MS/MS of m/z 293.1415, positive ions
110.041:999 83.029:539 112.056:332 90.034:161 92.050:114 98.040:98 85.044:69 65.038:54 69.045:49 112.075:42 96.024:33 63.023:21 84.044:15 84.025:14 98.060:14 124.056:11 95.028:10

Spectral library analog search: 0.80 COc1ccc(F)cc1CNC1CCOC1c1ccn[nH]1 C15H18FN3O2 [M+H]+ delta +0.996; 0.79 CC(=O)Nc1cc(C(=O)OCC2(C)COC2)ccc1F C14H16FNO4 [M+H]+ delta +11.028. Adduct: [M+H]+. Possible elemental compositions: C16H21ClN2O (-0.1 ppm), C11H18F2N4O3 (-1.6 ppm), C14H17FN4O2 (+2.3 ppm), C9H18ClFN8 (+5.2 ppm); 22 CHNOPSFCl formulas within 10 ppm. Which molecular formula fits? C14H17FN4O2. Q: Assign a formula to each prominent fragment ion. 112.075 C6H10NO+, 112.056 C6H7FN+, 110.041 C6H5FN+, 98.040 C5H5FN+, 92.050 C6H6N+, 90.034 C6H4N+, 69.045 C3H5N2+, 65.038 C5H5+. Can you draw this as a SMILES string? Cc1noc(C2C(C)OCCN2Cc2cncc(F)c2)n1. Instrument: Bruker timsTOF Pro 2. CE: 60 eV. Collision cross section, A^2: 162.5.
